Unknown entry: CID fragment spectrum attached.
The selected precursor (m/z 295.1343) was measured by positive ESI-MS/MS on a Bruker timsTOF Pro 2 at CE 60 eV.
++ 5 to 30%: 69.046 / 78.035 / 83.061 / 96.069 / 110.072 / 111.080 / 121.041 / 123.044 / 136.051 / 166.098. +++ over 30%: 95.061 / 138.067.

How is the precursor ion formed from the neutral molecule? [M+H]+. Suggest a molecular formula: C12H18N6OS. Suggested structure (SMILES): Cc1nn(CC)c(C)c1NC(=O)Nc1nnc(CC)s1.
